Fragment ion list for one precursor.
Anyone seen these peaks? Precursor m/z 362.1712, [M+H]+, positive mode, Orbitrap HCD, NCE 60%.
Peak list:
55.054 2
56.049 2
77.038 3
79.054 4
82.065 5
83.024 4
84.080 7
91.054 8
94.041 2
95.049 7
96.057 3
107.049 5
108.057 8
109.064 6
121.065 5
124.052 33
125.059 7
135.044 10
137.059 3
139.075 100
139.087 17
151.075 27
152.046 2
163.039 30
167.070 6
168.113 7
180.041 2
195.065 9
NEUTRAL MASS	361.1638
PRECURSOR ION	C18H24N3O5+
DIAGNOSTIC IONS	91.054 = benzyl/tropylium; 84.080 = tetrahydropyridinium (piperidine type)
FORMULA	C18H23N3O5
SMILES	COc1cc(OC)cc(C(C(=O)O)N2CCCC(c3nc(C)no3)C2)c1
